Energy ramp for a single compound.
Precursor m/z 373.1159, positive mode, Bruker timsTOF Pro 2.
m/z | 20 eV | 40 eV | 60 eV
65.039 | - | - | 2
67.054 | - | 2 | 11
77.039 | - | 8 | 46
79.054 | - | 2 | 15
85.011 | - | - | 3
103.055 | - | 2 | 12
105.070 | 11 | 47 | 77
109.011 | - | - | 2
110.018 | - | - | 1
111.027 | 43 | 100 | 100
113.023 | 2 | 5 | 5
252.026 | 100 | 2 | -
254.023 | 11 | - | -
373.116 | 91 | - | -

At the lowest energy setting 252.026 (C10H10N3OS2+) is the base peak; at the highest, 111.027 (C6H7S+) is.
1. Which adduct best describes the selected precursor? [M+H]+
2. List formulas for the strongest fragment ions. 252.026 C10H10N3OS2+, 111.027 C6H7S+, 105.070 C8H9+, 103.055 C8H7+, 79.054 C6H7+, 77.039 C6H5+
3. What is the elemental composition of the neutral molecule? C18H20N4OS2
4. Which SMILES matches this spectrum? c1nnc(SCC(=O)NCc2ccccc2C)n1CCc1cccs1
